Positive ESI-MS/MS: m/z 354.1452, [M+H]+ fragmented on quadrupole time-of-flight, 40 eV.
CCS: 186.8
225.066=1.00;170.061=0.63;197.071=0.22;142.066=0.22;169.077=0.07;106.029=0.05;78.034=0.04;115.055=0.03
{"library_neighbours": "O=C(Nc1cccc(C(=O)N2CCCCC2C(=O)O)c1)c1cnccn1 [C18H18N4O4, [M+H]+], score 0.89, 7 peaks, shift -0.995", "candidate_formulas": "C19H19N3O4 (+1.0 ppm), C12H16F5N7 (-2.3 ppm), C16H26ClF2NOS (-3.5 ppm), C14H28ClN3OS2 (+4.8 ppm), C19H19F4NO (-6.7 ppm); 69 CHNOPSFCl formulas within 10 ppm", "formula": "C19H19N3O4", "fragments": "225.066 C13H9N2O2+, 197.071 C12H9N2O+, 170.061 C11H8NO+, 169.077 C11H9N2+, 142.066 C10H8N+, 106.029 C6H4NO+, 78.034 C5H4N+", "rdbe": "12", "smiles": "O=C(Nc1cccc(C(=O)N2CCCCC2C(=O)O)c1)c1ccccn1"}
